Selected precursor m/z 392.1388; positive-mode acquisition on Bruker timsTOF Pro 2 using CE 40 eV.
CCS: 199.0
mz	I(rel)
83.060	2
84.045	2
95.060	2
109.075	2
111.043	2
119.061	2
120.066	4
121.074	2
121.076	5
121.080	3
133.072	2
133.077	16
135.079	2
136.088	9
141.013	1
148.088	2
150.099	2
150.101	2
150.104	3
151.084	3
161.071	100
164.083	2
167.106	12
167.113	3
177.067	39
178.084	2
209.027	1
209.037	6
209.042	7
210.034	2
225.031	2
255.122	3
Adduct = [M+H]+
Candidate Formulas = C17H21N5O4S (+0.3 ppm), C15H23FN3O6P (+1.7 ppm), C13H14F5N9 (+5.9 ppm); 124 CHNOPSFCl formulas within 10 ppm
Formula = C17H21N5O4S
Precursor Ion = C17H22N5O4S+
Fragments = 209.037 C9H9N2O2S+, 161.071 C9H9N2O+, 136.088 C7H10N3+, 133.077 C8H9N2+, 121.076 C7H9N2+
Smiles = Cn1cc(C2OCCC2NS(=O)(=O)c2ccc3c(c2)n(C)c(=O)n3C)cn1
